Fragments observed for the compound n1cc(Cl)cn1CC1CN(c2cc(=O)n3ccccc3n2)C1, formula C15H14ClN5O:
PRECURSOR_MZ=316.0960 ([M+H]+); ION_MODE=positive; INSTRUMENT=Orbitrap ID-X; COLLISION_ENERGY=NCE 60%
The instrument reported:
# TALL
96.0442; 107.0602; 115.0055; 145.0394; 174.0662
# MEDIUM
70.0649; 78.0336; 92.0492; 95.0602; 121.0394; 146.0710; 147.0915; 155.0368; 159.0552; 169.0760; 186.1025; 198.0430; 198.0661; 214.0975; 222.0430
